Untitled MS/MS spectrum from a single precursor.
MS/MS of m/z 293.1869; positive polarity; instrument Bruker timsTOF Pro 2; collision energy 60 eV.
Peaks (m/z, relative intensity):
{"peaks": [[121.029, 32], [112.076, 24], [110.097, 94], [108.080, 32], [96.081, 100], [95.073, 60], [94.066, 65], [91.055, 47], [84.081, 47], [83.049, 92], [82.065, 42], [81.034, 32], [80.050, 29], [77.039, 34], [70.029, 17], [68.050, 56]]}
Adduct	[M+H]+
Formula	C16H24N2O3
Smiles	CCOc1ccccc1OCCN1CC(C)C(C(N)=O)C1
